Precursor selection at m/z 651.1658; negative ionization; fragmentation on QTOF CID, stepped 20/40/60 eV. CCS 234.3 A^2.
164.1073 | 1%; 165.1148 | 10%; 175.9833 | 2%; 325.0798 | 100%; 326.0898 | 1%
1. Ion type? [2M-H]-
2. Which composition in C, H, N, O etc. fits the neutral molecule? C13H18N4O2S2
3. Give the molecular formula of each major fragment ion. 325.0798 C13H17N4O2S2-, 165.1148 C8H13N4-
4. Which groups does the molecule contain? sulfonamide, piperidine, thiophene
5. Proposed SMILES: c1cc(C)sc1S(=O)(=O)N1CCC(c2n[nH]c(C)n2)CC1
